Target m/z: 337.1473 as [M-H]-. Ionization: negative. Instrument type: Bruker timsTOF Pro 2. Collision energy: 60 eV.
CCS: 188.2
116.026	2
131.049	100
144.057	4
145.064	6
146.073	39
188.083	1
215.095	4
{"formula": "C19H19FN4O", "smiles": "CCc1nc2c(C(=O)NC3CC(c4ccccc4F)C3)ccnc2[nH]1"}
